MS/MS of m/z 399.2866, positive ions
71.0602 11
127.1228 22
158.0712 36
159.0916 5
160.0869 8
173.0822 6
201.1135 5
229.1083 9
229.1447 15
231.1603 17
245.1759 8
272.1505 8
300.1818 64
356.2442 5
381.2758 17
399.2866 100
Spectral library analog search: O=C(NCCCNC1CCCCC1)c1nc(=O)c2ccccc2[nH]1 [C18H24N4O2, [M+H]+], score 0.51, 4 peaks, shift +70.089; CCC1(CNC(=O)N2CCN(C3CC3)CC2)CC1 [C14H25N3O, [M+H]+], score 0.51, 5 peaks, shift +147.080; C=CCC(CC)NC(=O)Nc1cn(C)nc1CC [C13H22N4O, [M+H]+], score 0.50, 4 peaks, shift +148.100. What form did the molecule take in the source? [M+H]+. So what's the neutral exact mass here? 398.2794. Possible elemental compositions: C22H34N6O (-0.2 ppm), C17H34F4N6 (+3.1 ppm), C19H35FN6O2 (-3.1 ppm), C20H39N4O2P (-4.4 ppm); 15 CHNOPSFCl formulas within 5 ppm. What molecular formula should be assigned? C22H34N6O. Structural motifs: amide, tertiary amine, pyridine, piperazine, pyrimidine. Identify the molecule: N,N-DIETHYL-5,7-DIMETHYL-2-[4-(2-METHYLPROPYL)PIPERAZINE-1-CARBONYL]PYRIDO[2,3-D]PYRIMIDIN-4-AMINE. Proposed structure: CCN(CC)c1nc(C(=O)N2CCN(CC(C)C)CC2)nc2nc(C)cc(C)c12. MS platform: Orbitrap ID-X, MSn scans merged into one pseudo-MS2. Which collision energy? NCE 20/40/45/60 merged.
